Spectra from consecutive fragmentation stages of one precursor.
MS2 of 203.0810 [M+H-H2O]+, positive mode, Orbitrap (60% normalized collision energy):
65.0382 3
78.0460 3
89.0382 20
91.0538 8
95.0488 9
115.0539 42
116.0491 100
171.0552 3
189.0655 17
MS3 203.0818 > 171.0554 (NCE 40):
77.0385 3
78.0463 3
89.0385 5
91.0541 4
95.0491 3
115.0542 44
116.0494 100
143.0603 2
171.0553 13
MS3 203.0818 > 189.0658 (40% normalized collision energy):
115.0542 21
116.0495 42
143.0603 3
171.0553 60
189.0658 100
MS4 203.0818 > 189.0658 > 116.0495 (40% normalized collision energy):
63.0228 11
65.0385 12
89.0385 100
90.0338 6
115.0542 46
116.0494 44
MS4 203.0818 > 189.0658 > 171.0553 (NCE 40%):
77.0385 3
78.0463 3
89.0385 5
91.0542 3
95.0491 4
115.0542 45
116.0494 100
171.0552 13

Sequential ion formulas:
C11H11N2O2+ -(CH4O)-> C10H7N2O+
C11H11N2O2+ -(CH2)-> C10H9N2O2+ -(H2O)-> C10H7N2O+
- From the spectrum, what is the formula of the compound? C11H12N2O3
- Best-matching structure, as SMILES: O=C(Nc1cccc(C(=O)O)c1)NC1CC1
